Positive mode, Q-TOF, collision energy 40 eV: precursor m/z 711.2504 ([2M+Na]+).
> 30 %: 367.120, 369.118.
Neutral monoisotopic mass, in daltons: 344.1303. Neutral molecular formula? C16H22ClFN2O3.
